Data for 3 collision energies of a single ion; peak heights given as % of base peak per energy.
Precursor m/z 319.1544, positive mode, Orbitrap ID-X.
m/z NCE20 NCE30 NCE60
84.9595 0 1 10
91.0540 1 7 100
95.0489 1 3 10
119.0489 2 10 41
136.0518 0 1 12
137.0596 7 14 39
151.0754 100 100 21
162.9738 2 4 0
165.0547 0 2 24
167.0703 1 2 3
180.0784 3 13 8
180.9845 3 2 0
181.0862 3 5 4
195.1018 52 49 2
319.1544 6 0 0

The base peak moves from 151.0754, C9H11O2+, at the lowest energy to 91.0540, C7H7+, at the highest.
Adduct	[M+H]+
Fragments	195.1018 C11H15O3+; 180.0784 C10H12O3+; 165.0547 C9H9O3+; 151.0754 C9H11O2+; 137.0596 C8H9O2+; 136.0518 C8H8O2+; 119.0489 C8H7O+; 91.0540 C7H7+
Formula	C18H22O5
Class	Stilbenes
Np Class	Shikimates and Phenylpropanoids; Stilbenoids
Smiles	COc1ccc(CCc2cc(OC)c(OC)c(OC)c2)cc1O
Name	Erianin
Main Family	Orchidaceae
